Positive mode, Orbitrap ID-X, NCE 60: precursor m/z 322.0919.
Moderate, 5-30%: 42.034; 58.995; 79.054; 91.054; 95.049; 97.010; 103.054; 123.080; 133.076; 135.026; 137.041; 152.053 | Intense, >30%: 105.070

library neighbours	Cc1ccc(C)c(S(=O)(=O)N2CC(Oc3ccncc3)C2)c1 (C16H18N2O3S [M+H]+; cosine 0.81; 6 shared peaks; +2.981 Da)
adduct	[M+H]+
neutral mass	321.0857
candidate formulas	C9H16N5O6P (+2.5 ppm), C14H10F3N5O (+2.7 ppm), C16H19NO2S2 (-3.4 ppm), C12H16FNO8 (-4.3 ppm), C12H15N7S2 (+4.9 ppm); 33 CHNOPSFCl formulas within 5 ppm
formula	C16H19NO2S2
smiles	Cc1ccc(C)c(S(=O)(=O)N2CCC(c3cccs3)C2)c1
